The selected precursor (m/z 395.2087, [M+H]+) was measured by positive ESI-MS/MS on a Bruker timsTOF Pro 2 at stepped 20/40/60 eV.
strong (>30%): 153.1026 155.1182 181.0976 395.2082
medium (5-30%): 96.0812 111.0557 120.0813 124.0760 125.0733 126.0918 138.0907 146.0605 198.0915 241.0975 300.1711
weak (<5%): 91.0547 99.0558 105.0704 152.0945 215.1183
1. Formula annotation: C22H26N4O3
2. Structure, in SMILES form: c1(=O)ccccn1Cc1ccc(CNC(=O)N2CCCC3C(=O)N(C)CC32)cc1
